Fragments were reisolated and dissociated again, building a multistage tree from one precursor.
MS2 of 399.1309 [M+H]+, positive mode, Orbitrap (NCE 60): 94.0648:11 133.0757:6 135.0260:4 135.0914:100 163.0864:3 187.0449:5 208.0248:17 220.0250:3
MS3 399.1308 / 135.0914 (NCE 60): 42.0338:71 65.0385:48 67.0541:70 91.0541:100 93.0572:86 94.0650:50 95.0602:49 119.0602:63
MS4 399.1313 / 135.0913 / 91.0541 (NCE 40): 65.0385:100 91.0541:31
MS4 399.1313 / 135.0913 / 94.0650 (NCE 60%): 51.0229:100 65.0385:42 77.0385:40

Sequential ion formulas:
C20H23N4OS2+, minus C12H12N2OS2 gives C8H11N2+, minus CH4N2 gives C7H7+
C20H23N4OS2+, minus C12H12N2OS2 gives C8H11N2+, minus C2H3N gives C6H8N+
Formula: C20H22N4OS2
Smiles: Cc1nc(-c2cc3c(s2)CCN(C(=O)C2CCc4cnn(C)c4C2)C3)cs1
